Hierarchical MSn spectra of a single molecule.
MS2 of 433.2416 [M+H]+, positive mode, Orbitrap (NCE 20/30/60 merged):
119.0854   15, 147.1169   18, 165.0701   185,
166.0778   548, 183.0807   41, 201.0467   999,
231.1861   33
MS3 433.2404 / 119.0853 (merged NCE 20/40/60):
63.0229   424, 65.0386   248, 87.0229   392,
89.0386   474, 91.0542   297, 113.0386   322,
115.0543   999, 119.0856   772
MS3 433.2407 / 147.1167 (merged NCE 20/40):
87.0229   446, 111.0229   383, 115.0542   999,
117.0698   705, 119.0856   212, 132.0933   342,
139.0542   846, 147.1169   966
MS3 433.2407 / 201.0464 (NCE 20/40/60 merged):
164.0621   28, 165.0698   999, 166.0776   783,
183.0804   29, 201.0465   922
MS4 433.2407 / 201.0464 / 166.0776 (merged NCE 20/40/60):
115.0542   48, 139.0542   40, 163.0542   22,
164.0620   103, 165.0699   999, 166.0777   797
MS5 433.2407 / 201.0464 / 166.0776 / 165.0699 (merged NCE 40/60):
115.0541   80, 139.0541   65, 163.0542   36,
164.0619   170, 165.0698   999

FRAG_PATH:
C28H34ClN2+, minus C19H23ClN2 gives C9H11+
C28H34ClN2+, minus C17H19ClN2 gives C11H15+
C28H34ClN2+, minus C15H24N2 gives C13H10Cl+, minus Cl gives C13H10+, minus H gives C13H9+
Elemental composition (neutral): C28H33ClN2. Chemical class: Diphenylmethanes. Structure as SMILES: CC(C)(C)c1ccc(CN2CCN(C(c3ccccc3)c3ccc(Cl)cc3)CC2)cc1. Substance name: Buclizine.
